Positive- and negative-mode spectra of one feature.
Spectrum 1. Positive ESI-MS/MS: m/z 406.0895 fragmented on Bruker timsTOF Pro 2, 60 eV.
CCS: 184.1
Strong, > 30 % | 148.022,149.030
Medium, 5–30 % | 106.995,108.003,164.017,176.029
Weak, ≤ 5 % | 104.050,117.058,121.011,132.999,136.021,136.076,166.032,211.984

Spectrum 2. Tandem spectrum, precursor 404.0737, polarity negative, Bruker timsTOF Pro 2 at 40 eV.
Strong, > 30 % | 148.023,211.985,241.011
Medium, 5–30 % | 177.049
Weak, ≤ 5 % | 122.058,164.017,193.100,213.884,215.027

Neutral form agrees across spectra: 405.0822 from 406.0895 as [M+H]+, 405.0810 from 404.0737 as [M-H]-.
Formula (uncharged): C18H19N3O4S2. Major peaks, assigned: from the [M+H]+ precursor, 149.030 C8H7NS+, 148.022 C8H6NS+, 132.999 C7H3NS+, 104.050 C7H6N+. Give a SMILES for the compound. COc1cccc(NC(=O)CN(C)S(=O)(=O)c2ccc3nc(C)sc3c2)c1.
